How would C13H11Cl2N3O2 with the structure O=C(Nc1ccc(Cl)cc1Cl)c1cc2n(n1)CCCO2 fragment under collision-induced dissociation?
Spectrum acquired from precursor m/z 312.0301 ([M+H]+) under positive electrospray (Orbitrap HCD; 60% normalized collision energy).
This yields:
m/e  norm. int.  ion
68.0130  65
93.0447  37  C5H5N2+
95.0239  70  C4H3N2O+
151.0502  173  C7H7N2O2+
169.0608  999
